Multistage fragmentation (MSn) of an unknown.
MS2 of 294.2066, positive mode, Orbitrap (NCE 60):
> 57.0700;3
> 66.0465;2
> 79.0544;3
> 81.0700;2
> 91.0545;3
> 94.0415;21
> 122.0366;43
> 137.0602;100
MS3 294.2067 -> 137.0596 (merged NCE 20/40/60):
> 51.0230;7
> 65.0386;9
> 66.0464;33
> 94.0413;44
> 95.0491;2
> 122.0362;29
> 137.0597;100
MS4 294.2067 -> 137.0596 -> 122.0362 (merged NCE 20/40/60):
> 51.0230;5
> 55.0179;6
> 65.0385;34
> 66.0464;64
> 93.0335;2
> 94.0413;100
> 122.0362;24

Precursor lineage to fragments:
C17H28NO3+ -(C9H19NO)-> C8H9O2+ -(CH3)-> C7H6O2+
Determine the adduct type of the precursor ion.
[M+H]+
What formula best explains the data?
C17H27NO3
Which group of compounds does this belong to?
Methoxyphenols
2D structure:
CCCCCCCCC(=O)NCc1ccc(O)c(OC)c1
Identified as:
Nonivamide
